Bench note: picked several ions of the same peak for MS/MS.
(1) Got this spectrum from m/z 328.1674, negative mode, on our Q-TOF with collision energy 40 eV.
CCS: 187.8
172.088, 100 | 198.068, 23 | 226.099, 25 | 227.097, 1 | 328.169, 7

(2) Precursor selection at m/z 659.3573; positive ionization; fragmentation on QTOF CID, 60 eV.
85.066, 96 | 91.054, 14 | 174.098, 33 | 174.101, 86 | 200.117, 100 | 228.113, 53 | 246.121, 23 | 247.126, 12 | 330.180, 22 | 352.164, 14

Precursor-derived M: 329.1747 from 328.1674 as [M-H]-; 329.1750 from 659.3573 as [2M+H]+.
Question: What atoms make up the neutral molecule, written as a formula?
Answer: C18H23N3O3
Question: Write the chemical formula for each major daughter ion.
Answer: from the [M-H]- precursor, 226.099 C13H12N3O-; 198.068 C11H8N3O-; 172.088 C10H10N3-
Question: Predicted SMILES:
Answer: C1CCOC1COC(C)C(=O)Nc1cc(-c2ccccc2C)n[nH]1
